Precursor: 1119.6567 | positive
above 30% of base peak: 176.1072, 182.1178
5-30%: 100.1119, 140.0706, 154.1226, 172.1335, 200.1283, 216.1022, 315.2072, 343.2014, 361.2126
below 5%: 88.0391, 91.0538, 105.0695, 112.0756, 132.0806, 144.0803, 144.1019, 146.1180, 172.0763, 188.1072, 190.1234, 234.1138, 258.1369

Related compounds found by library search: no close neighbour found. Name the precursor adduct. [M+H]+. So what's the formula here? C60H90N6O14. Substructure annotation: lactone; lactam; aniline nitrogen; benzene ring; morpholine. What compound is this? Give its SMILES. CC(C)CC1C(=O)OC(Cc2ccc(N3CCOCC3)cc2)C(=O)N(C)C(CC(C)C)C(=O)OC(C)C(=O)N(C)C(CC(C)C)C(=O)OC(Cc2ccc(N3CCOCC3)cc2)C(=O)N(C)C(CC(C)C)C(=O)OC(C)C(=O)N1C. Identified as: Emodepside. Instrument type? Orbitrap ID-X. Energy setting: stepped or merged NCE 20/30/60.
